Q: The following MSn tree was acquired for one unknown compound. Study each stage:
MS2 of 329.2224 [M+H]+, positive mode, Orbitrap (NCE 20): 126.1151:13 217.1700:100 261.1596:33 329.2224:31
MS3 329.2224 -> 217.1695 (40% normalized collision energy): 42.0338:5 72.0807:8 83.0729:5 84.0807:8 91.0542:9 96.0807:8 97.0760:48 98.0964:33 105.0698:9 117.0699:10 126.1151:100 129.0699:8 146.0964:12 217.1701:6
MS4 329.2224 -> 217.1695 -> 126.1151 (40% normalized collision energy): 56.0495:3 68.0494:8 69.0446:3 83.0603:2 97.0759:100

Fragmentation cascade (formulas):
C20H29N2O2+ -(C6H8O2)-> C14H21N2+ -(C7H7)-> C7H14N2+
1. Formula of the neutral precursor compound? C20H28N2O2
2. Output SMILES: O=C(OC1CCCC1)N1CCN(C2CC2)CC1Cc1ccccc1
3. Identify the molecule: cyclopentyl 2-benzyl-4-cyclopropylpiperazine-1-carboxylate
